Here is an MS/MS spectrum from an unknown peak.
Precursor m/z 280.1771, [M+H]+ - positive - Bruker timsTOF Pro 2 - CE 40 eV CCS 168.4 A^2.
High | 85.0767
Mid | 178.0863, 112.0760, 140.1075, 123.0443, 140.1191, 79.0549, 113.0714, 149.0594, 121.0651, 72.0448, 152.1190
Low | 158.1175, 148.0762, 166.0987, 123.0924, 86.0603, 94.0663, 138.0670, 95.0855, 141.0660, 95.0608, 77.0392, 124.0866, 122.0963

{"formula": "C13H21N5O2", "smiles": "CCn1nc(C)c(NC(=O)CN2CCNCC2=O)c1C"}
